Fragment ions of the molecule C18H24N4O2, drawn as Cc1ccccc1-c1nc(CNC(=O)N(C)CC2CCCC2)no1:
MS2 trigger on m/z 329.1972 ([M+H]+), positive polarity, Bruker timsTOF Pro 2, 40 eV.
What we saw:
peakList = [(216.0771, 48, "C11H10N3O2+"), (173.0715, 80, "C10H9N2O+"), (143.0738, 46), (140.1076, 38, "C8H14NO+"), (119.0501, 160), (114.1287, 47, "C7H16N+"), (91.0554, 57, "C7H7+"), (83.0866, 1000, "C6H11+")]
CCS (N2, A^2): 182.5
